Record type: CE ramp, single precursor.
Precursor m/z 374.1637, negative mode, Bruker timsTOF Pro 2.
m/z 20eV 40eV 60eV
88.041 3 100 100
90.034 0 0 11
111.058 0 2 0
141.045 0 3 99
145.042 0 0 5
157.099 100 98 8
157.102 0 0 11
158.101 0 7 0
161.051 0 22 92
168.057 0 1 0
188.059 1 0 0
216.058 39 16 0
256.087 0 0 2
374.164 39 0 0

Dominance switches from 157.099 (C7H13N2O2-) to 88.041 (C3H6NO2-) across the collision energy range.
{"adduct": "[M-H]-", "fragments": "216.058 C11H7FN3O-, 161.051 C9H6FN2-, 157.099 C7H13N2O2-, 141.045 C9H5N2-, 88.041 C3H6NO2-", "formula": "C18H22FN5O3", "smiles": "O=C(COC)N1CCN(C(=O)NCc2ccc(-n3ccnc3)c(F)c2)CC1"}
